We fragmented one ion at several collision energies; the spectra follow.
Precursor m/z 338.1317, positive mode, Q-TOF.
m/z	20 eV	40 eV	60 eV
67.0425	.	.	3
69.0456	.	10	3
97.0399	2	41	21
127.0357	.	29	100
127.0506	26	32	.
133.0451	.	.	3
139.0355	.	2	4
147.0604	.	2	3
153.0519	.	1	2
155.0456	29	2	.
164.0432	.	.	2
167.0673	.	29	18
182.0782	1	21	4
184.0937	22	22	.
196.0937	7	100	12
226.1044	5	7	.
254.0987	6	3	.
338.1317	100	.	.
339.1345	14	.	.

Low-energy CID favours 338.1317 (C16H18F2N3O3+), whereas high-energy CID favours 127.0357 (C7H5F2+).
Precursor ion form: [M+H]+. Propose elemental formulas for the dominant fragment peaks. 196.0937 C11H12F2N+, 184.0937 C10H12F2N+, 182.0782 C10H10F2N+, 167.0673 C10H9F2+, 155.0456 C6H7N2O3+, 127.0506 C5H7N2O2+, 127.0357 C7H5F2+, 97.0399 C4H5N2O+. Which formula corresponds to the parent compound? C16H17F2N3O3. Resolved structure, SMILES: Cc1noc(COCC(=O)N2CCC(c3c(F)cccc3F)C2)n1.
